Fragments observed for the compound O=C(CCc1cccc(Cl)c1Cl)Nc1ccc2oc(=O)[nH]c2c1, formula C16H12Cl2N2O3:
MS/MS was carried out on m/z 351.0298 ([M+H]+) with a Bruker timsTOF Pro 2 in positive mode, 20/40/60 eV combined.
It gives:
• 80.0505 [15]
• 102.0469 [14] = C8H6+
• 108.0450 [51] = C6H6NO+
• 137.0159 [20] = C8H6Cl+
• 151.0508 [58] = C7H7N2O2+
• 158.9771 [14] = C7H5Cl2+
• 172.9927 [43] = C8H7Cl2+
• 351.0303 [100] = C16H13Cl2N2O3+
Ion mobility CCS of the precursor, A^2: 177.8
